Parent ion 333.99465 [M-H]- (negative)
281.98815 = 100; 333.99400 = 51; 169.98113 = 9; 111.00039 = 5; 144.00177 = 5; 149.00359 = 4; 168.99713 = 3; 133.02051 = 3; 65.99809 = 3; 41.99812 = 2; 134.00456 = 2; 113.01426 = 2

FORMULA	C15H8Cl2FN3O
FRAGMENTS	168.99713 C7H3ClFN2-; 149.00359 C8H4ClN-; 144.00177 C6H4ClFN-; 133.02051 C7H2FN2-; 111.00039 C6H4Cl-
GROUPS	ketone; aniline nitrogen; nitrile; benzene ring; aryl fluoride; aryl chloride
SMILES	N#CC(=NNc1ccc(F)c(Cl)c1)C(=O)c1ccc(Cl)cc1
NAME	SC99
INSTRUMENT	Orbitrap ID-X
COLLISION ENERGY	merged NCE 20/30/60
